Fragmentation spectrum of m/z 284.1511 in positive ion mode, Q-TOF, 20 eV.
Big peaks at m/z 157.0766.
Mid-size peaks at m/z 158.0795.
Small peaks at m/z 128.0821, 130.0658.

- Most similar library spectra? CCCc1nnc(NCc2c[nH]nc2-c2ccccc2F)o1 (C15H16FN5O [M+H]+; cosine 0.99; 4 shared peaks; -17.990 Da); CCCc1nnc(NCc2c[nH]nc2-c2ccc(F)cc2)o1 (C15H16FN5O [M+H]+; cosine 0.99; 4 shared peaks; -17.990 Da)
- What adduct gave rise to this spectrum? [M+H]+
- Formula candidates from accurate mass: C15H17N5O (+1.8 ppm), C11H22FNO6 (+2.5 ppm), C13H22N3O2P (-4.0 ppm), C14H21NO5 (+6.5 ppm), C12H23F2NO2S (+7.3 ppm); 16 CHNOPSFCl formulas within 10 ppm
- MolecularFormula: C15H17N5O
- Which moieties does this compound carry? benzene ring; pyrazole
- Output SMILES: CCCc1nnc(NCc2c[nH]nc2-c2ccccc2)o1
